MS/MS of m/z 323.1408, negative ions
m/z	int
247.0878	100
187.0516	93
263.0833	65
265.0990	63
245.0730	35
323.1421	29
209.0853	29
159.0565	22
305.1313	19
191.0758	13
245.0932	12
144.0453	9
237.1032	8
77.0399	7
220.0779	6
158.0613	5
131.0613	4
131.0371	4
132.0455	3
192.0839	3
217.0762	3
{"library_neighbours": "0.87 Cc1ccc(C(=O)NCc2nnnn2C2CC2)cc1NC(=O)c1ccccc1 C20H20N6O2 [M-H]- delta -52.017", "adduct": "[M-H]-", "candidate_formulas": "C19H20N2O3 (+2.1 ppm), C9H21FN8O2S (-3.5 ppm), C11H24N4O5S (+4.1 ppm), C16H24N2O3S (-8.3 ppm); 42 CHNOPSFCl formulas within 10 ppm", "formula": "C19H20N2O3", "groups": "amide; methoxy; benzene ring", "smiles": "COC1CN(C(=O)c2ccc(C)c(NC(=O)c3ccccc3)c2)C1", "instrument": "Bruker timsTOF Pro 2", "collision_energy": "40 eV", "ccs": "183.8"}
